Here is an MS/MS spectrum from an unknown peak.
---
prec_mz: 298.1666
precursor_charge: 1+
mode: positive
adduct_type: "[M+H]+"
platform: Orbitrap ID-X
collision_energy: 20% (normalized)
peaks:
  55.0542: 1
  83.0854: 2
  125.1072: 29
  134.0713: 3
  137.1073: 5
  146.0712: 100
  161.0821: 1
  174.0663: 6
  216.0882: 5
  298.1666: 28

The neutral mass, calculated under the [M+H]+ assumption, is 298.1666 - 1.0073 = 297.1593 Da.
Accurate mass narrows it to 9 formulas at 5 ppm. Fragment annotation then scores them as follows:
C16H19N5O +1.2 ppm, 100%
C13H20FN5O2 -2.6 ppm, 92%
C14H24N3O2P -4.3 ppm, 92%
The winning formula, C16H19N5O, shows a +1.2 ppm deviation and RDBE 10.
Assigned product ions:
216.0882 C10H10N5O+, loss of C6H10
146.0712 C8H8N3+, loss of C8H12N2O
137.1073 C8H13N2+, loss of C8H7N3O
125.1072 C7H13N2+, loss of C9H7N3O
Observed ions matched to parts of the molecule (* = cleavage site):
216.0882 *c1noc(Cn2ncc3cc(C)cnc32)n1
146.0712 *Cn1ncc2cc(C)cnc21
Compound: Cc1cnc2c(cnn2Cc2nc(C3CCCCC3)no2)c1; Formula: C16H19N5O
